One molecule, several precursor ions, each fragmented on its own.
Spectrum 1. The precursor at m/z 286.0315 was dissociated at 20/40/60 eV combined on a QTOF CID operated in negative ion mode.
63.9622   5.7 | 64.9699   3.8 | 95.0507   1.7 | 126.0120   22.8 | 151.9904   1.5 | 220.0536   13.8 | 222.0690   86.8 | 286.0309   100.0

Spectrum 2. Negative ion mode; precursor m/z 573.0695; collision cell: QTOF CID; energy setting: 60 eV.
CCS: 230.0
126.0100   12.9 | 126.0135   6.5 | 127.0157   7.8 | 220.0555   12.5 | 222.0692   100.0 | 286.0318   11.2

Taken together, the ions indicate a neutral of 287.0388 from 286.0315 as [M-H]-; 287.0384 from 573.0695 as [2M-H]-.
Formula	C12H14ClNO3S
Fragments	from the [2M-H]- precursor, 286.0318 C12H13ClNO3S-; 222.0692 C12H13ClNO-; 126.0100 C6H5ClN-
Smiles	O=C(CC1CCS(=O)(=O)C1)Nc1cccc(Cl)c1
